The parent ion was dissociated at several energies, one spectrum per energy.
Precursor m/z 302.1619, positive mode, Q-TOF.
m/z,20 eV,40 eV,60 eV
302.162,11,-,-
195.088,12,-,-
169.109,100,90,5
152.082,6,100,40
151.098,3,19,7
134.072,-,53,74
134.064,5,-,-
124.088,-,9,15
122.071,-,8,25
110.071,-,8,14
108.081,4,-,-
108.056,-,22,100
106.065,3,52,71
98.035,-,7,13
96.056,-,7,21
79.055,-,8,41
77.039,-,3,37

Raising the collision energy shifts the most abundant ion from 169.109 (C7H13N4O+) to 108.056 (C5H6N3+).
{"adduct": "[M+H]+", "formula": "C15H19N5O2", "smiles": "c1(C2CCC(CNC(=O)c3[nH]ccc3C3CC3)O2)ncn[nH]1"}
